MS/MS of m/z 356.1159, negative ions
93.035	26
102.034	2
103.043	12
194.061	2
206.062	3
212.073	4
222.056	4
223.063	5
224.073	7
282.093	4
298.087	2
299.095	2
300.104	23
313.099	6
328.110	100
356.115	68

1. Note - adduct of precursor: [M-H]-
2. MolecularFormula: C20H15N5O2
3. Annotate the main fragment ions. 212.073 C13H10NO2-, 103.043 C7H5N-, 93.035 C6H5O-
4. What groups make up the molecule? amide, benzene ring
5. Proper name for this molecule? 3-phenoxy-N-[3-(1H-1,2,3,4-tetrazol-5-yl)phenyl]benzamide
6. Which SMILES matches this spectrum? O=C(Nc1cccc(-c2nnn[nH]2)c1)c1cccc(Oc2ccccc2)c1
7. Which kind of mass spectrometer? Bruker timsTOF Pro 2
8. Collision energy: 20/40/60 eV combined
9. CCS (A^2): 180.7
